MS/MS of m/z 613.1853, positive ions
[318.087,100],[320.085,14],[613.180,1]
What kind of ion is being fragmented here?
[2M+Na]+
Give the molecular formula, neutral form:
C15H18ClNO3
Instrument:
Bruker timsTOF Pro 2
Collision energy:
20 eV
CCS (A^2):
237.1
